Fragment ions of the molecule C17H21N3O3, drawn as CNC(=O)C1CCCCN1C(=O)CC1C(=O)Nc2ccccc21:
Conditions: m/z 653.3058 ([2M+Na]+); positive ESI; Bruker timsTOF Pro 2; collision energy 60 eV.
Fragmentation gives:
(338.1481 1000) <C17H21N3NaO3+>|(257.1266 219)|(230.0243 23)|(214.1354 23) <C13H16N3+>|(181.1207 23)
Collision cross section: 240.8
